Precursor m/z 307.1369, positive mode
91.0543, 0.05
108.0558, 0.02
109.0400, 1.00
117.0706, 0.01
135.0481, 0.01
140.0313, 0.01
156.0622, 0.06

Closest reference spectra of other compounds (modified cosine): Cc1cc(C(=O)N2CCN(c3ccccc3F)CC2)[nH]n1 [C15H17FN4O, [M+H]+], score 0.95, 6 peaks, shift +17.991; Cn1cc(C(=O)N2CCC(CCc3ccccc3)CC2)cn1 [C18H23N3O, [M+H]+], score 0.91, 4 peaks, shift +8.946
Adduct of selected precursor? [M+H]+
What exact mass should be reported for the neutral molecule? 306.1292
Formulas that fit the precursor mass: C15H16F2N4O (+1.3 ppm), C18H15FN4 (+5.1 ppm), C17H19FO4 (+9.4 ppm); 35 CHNOPSFCl formulas within 10 ppm
Chemical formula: C15H16F2N4O
Substructures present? amide, aniline nitrogen, benzene ring, piperazine, pyrazole, aryl fluoride
Structure, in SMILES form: Cc1cc(C(=O)N2CCN(c3cc(F)ccc3F)CC2)[nH]n1
Instrument: Bruker timsTOF Pro 2
Collision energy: 60 eV
CCS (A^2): 170.3
